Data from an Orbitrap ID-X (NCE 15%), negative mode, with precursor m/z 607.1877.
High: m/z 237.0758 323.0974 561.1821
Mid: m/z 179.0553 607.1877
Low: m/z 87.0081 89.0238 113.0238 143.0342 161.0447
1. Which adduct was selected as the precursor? [M+HCOO]-
2. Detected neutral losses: CH2O2 (formic acid from the adduct) to 561.1821
3. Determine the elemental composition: C24H34O15
4. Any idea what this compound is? Glomeratose A
5. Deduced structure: COc1cc(C=CC(=O)OC2C(O)C(CO)OC2(CO)OC2OC(CO)C(O)C(O)C2O)cc(OC)c1OC
